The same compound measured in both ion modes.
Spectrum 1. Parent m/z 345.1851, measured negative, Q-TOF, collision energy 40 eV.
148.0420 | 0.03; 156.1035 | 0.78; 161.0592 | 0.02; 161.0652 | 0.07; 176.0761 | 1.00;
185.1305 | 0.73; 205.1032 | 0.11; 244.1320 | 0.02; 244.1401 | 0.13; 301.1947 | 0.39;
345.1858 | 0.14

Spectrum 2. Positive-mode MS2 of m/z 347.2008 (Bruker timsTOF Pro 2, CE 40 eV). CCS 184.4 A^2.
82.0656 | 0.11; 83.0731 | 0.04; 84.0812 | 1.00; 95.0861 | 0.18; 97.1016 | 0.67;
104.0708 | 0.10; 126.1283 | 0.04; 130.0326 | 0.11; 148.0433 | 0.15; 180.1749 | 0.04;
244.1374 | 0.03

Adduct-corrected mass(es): 346.1924 from 345.1851 as [M-H]-, 346.1935 from 347.2008 as [M+H]+.
Predicted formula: C16H30N2O4S
Note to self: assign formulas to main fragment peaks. from the [M-H]- precursor, 301.1947 C15H29N2O2S-; 244.1401 C12H22NO2S-; 185.1305 C9H17N2O2-; 176.0761 C7H14NO2S-; 156.1035 C8H14NO2-
Structure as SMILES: CCN(CC(=O)O)C1CCN(S(=O)(=O)CC2CCCCC2)CC1
